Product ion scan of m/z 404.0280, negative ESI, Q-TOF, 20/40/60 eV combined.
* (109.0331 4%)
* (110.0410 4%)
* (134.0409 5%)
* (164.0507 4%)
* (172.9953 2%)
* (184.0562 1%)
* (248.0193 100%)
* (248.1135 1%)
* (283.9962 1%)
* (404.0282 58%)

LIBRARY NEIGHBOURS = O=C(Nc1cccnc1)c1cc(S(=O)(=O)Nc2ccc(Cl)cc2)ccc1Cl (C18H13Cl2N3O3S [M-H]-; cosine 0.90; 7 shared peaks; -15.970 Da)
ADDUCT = [M-H]-
FORMULA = C18H13ClFN3O3S
PRECURSOR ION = C18H12ClFN3O3S-
FRAGMENTS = 248.0193 C12H7FNO2S-; 110.0410 C6H5FN-
SMILES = O=C(Nc1cccnc1)c1cc(S(=O)(=O)Nc2ccc(F)cc2)ccc1Cl
